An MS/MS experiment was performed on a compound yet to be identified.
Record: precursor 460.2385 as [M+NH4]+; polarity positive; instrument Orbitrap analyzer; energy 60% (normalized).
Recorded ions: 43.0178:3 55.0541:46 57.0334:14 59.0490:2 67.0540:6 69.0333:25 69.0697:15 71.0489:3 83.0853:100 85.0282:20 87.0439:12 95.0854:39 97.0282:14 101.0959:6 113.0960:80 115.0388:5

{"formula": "C18H34O12", "smiles": "C1OC(OCC2OC(OCCC(O)(CO)C(C)C)C(O)C(O)C2O)C(O)C1(O)CO"}
